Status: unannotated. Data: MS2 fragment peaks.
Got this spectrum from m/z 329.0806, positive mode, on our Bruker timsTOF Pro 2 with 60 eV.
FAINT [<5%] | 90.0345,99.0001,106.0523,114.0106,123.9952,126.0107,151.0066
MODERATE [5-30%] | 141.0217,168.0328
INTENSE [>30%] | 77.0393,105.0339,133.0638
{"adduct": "[M+H]+", "formula": "C16H13ClN4O2", "smiles": "c12[nH]nc(NC(=O)CNC(=O)c3ccccc3)c1cccc2Cl"}
